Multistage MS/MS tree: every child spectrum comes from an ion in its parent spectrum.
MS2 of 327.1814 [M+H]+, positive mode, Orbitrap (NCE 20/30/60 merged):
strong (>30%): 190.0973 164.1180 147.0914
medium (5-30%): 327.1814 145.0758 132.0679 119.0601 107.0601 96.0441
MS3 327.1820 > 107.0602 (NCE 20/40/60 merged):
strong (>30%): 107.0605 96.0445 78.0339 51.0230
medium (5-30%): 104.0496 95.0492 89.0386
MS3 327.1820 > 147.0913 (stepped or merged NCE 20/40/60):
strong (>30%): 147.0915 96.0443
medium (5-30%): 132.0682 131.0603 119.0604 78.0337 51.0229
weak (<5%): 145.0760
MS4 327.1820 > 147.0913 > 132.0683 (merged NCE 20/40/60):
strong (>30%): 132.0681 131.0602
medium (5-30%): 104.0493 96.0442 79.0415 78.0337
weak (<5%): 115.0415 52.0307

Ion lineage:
C18H23N4O2+ -(C12H16N2O2)-> C6H7N2+
C18H23N4O2+ -(C9H12N2O2)-> C9H11N2+ -(CH3)-> C8H8N2+
- Molecular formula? C18H22N4O2
- Molecular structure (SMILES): CCOc1cccc(NC(=O)NC2CCN(c3ccccn3)C2)c1
